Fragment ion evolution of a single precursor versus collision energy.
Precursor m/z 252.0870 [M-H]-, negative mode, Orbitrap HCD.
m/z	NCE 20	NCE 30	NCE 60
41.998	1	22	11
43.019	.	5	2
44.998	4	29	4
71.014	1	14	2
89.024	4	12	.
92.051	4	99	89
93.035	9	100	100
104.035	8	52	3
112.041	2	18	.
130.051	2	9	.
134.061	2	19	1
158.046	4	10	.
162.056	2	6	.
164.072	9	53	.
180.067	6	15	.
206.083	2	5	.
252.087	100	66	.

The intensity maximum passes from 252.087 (C12H14NO5-) at low energy to 93.035 (C6H5O-) at high energy.
{"fragments": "164.072 C9H10NO2-; 134.061 C8H8NO-; 112.041 C5H6NO2-; 104.035 C3H6NO3-; 93.035 C6H5O-; 89.024 C3H5O3-; 71.014 C3H3O2-; 44.998 CHO2-", "formula": "C12H15NO5", "smiles": "CC(Oc1ccccc1)C(=O)NCC(O)C(=O)O"}
